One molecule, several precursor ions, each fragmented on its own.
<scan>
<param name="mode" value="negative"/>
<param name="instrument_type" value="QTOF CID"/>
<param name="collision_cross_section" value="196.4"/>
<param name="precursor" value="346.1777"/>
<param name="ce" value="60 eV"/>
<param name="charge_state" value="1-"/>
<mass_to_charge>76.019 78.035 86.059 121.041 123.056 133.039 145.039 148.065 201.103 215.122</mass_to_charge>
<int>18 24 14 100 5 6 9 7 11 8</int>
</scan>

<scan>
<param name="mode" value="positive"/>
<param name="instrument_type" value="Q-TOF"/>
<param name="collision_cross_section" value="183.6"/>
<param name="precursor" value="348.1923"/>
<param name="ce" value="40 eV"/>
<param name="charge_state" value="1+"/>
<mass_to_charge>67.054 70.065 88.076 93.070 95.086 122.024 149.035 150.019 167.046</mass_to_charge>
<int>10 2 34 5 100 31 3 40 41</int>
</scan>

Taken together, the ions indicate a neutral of 347.1850 from 346.1777 as [M-H]-, 347.1850 from 348.1923 as [M+H]+.
{"formula": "C18H25N3O4", "fragments": "from the [M+H]+ precursor, 167.046 C7H7N2O3+; 150.019 C7H4NO3+; 122.024 C6H4NO2+; 95.086 C7H11+; 88.076 C4H10NO+", "smiles": "CC(NC(=O)c1ccc(C(=O)O)cn1)C1(N2CCOCC2)CCCC1"}
